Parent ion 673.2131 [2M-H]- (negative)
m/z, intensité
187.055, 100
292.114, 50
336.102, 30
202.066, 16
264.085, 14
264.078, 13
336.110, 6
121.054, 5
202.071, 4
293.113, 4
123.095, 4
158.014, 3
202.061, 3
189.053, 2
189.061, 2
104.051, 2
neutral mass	337.1096
formula	C15H19N3O4S
fragments	336.102 C15H18N3O4S-; 202.066 C7H12N3O2S-; 187.055 C7H11N2O2S-
groups	carboxylic acid, aniline nitrogen, sulfonamide, benzene ring, pyrazole
smiles	CCn1nc(C)c(S(=O)(=O)Nc2cccc(C(=O)O)c2C)c1C
instrument	Bruker timsTOF Pro 2
collision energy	60 eV
ccs	240.7
